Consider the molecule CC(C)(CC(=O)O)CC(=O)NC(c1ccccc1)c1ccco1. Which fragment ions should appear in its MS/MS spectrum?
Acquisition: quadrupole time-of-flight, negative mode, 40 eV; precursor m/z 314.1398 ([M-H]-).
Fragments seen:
{"mz": [270.1498, 173.0862, 173.0635, 172.0771, 170.0613, 167.1078, 157.0543, 156.0569, 154.0663, 140.0710, 127.0556, 117.0348, 114.0926, 97.0667, 94.0299, 77.0399],
 "intensity": [11, 3, 3, 100, 40, 3, 28, 16, 62, 5, 7, 4, 45, 31, 8, 4]}
CCS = 178.1
